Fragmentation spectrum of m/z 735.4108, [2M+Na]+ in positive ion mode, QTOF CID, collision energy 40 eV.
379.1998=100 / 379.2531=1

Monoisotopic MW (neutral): 356.2100
Elemental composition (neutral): C21H28N2O3
For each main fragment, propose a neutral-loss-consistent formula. 379.1998 C21H28N2NaO3+
